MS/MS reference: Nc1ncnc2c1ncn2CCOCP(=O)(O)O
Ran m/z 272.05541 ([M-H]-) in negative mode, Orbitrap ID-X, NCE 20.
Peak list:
strong (>30%): 272.05426 [C8H11N5O4P-] 134.04640 137.00005
medium (5-30%): 110.98458 [CH4O4P-]
weak (<5%): 80.97394
